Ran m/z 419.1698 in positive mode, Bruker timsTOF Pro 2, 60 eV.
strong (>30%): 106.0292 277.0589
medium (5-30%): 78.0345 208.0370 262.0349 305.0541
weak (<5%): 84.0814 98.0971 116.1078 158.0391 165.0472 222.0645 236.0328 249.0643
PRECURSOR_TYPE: [M+H]+
Suggest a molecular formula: C21H21F3N4O2
Determine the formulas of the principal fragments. 277.0589 C14H8F3N2O+, 262.0349 C13H5F3N2O+, 106.0292 C6H4NO+
Structural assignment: c1ccc(-c2cc(C(=O)N3CC(CN(C)C)C3)c3c(C)noc3n2)cc1C(F)(F)F
